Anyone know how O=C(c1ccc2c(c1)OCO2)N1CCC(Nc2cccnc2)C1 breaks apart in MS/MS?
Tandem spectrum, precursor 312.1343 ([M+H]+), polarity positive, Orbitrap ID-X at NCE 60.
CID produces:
dominant (over 30%): 149.024
intermediate (5 to 30%): 121.029,65.039
minor (up to 5%): 139.039
